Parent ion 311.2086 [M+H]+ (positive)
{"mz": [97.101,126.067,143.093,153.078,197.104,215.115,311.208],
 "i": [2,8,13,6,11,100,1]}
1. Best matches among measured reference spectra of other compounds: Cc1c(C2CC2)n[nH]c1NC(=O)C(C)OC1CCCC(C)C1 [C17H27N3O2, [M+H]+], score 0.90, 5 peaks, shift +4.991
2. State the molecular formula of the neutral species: C15H26N4O3
3. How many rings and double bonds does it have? 5
4. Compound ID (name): 2-(cycloheptyloxy)-N-[3-(5-oxo-2,5-dihydro-1H-1,2,4-triazol-3-yl)propyl]propanamide
5. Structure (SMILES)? CC(OC1CCCCCC1)C(=O)NCCCc1nc(=O)[nH][nH]1
6. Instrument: Bruker timsTOF Pro 2
7. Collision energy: 20 eV
8. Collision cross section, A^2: 184.4
